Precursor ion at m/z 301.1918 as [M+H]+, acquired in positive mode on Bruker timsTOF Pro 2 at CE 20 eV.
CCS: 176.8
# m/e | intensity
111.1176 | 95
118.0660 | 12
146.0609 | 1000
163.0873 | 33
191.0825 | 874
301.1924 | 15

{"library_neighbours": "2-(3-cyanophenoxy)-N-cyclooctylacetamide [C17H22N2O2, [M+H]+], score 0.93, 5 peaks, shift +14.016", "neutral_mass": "300.1838", "formula": "C18H24N2O2", "smiles": "CC1CCC(C)(NC(=O)C(C)Oc2cccc(C#N)c2)CC1"}
